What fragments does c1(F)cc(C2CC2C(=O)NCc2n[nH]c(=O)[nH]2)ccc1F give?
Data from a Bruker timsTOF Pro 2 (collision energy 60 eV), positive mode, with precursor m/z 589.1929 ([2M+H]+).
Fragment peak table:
# INTENSE [> 30 %]
182.0504, 153.0585, 153.0508, 115.0623
CCS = 220.8
